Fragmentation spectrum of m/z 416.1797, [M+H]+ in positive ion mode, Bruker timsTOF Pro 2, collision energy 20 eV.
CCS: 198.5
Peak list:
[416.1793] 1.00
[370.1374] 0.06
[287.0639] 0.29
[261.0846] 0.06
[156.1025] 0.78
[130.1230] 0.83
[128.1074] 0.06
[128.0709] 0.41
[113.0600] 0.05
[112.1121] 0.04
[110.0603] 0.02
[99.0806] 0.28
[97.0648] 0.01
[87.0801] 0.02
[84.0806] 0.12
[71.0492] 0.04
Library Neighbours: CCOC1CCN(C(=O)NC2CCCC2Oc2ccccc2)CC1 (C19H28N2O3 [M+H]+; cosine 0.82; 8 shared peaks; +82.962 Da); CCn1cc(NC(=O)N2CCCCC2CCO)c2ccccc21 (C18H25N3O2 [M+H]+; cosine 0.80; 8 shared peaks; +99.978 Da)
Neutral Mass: 415.1719
Candidate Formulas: C19H24F3N3O4 (+1.3 ppm), C16H25F4N3O5 (-1.5 ppm), C16H32Cl2FN5S (-3.7 ppm), C16H25N5O8 (+5.1 ppm), C20H23ClFN7 (+8.8 ppm); 119 CHNOPSFCl formulas within 10 ppm
Formula: C19H24F3N3O4
Fragments: 156.1025 C8H14NO2+; 130.1230 C7H16NO+; 128.0709 C6H10NO2+
Rdbe: 8
Smiles: CCOC1CC(N(C)C(=O)NC2CCN(c3cccc(OC(F)(F)F)c3)C2=O)C1
